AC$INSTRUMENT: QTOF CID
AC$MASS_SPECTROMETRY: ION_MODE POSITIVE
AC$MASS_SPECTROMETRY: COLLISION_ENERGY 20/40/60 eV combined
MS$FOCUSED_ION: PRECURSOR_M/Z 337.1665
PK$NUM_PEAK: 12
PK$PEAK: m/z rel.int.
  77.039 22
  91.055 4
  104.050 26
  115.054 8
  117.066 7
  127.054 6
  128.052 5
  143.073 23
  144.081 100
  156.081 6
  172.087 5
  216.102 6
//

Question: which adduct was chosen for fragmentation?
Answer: [M+H]+
Question: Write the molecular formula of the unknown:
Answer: C19H20N4O2
Question: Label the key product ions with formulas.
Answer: 144.081 C10H10N+, 143.073 C10H9N+, 104.050 C7H6N+
Question: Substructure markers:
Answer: 91.055 = benzyl/tropylium, 77.039 = phenyl
Question: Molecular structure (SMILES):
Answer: c1ccc(NC(C)c2cn(-c3ccccc3)nn2)cc1CC(=O)OC
Question: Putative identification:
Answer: methyl 2-(3-{[1-(1-phenyl-1H-1,2,3-triazol-4-yl)ethyl]amino}phenyl)acetate
